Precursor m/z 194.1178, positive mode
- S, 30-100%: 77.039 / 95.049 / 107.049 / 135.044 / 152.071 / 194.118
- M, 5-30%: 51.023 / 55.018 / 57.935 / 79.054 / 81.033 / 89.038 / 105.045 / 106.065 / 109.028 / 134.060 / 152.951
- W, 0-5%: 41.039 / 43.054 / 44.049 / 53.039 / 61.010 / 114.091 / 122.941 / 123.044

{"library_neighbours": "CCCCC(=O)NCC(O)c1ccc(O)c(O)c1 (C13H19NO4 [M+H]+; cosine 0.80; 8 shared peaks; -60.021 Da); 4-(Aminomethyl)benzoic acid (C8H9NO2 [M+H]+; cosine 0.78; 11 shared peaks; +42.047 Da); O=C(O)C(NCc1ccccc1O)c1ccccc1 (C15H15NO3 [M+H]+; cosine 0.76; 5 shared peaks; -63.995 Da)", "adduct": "[M+H-H2O]+", "formula": "C11H17NO3", "precursor_ion": "C11H16NO2+", "fragments": "152.071 C8H10NO2+; 135.044 C8H7O2+; 134.060 C8H8NO+; 107.049 C7H7O+; 106.065 C7H8N+; 95.049 C6H7O+; 79.054 C6H7+; 77.039 C6H5+", "diagnostic_ions": "77.039 = phenyl", "class": "Phenols / Benzenediols", "smiles": "CC(C)NCC(O)c1ccc(O)c(O)c1", "name": "Isoproterenol", "instrument": "Orbitrap ID-X, MSn scans merged into one pseudo-MS2", "collision_energy": "NCE 20/30/40/60 merged"}
